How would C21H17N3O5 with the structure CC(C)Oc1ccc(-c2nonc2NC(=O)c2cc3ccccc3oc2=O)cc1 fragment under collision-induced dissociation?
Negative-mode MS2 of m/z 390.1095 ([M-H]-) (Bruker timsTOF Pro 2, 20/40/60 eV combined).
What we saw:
117.0347|47
129.0350|13
145.0300|15
145.0409|9
156.0332|5
157.0292|12
185.0360|6
199.0278|3
213.0307|24
229.0257|57
322.1212|2
390.1089|100
